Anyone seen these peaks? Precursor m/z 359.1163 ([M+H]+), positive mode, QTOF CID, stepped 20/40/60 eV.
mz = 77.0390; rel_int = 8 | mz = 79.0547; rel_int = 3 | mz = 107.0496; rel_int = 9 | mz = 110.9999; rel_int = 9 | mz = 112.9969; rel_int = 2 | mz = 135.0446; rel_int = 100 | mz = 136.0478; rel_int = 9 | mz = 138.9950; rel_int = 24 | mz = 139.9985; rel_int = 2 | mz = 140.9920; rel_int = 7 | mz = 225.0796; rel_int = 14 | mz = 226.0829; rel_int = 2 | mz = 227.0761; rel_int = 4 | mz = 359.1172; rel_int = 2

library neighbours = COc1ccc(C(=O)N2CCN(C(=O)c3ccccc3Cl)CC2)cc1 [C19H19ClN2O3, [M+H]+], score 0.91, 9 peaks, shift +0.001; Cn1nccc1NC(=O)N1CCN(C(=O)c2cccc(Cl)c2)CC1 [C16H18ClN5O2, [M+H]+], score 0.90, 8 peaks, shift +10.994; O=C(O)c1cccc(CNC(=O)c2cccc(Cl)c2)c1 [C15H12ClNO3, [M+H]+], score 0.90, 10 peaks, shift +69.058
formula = C19H19ClN2O3
groups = amide, phenol, benzene ring, piperazine, aryl chloride
smiles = Cc1ccc(C(=O)N2CCN(C(=O)c3ccc(Cl)cc3)CC2)c(O)c1
